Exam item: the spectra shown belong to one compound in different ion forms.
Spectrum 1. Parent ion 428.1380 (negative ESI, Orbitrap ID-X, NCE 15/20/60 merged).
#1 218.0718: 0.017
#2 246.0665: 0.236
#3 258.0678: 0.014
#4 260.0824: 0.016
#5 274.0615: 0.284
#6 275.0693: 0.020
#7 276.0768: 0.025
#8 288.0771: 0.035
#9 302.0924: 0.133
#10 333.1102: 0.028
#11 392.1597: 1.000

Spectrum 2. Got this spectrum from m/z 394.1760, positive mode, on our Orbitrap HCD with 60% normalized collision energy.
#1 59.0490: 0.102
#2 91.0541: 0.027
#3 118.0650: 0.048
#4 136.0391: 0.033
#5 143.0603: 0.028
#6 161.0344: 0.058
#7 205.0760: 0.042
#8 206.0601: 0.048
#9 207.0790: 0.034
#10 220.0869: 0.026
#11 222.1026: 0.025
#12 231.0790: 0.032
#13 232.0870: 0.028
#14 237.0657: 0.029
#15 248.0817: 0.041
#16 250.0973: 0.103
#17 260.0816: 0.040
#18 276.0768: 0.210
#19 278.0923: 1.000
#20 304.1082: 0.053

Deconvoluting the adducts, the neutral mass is 393.1686 from 428.1380 as [M+Cl]-, 393.1687 from 394.1760 as [M+H]+.
{"formula": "C22H23N3O4", "fragments": "from the [M+H]+ precursor, 304.1082 C18H14N3O2+, 278.0923 C16H12N3O2+, 276.0768 C16H10N3O2+, 250.0973 C15H12N3O+, 59.0490 C3H7O+", "class": "Benzodiazines", "name": "Erlotinib", "smiles": "C#Cc1cccc(Nc2ncnc3cc(OCCOC)c(OCCOC)cc23)c1"}
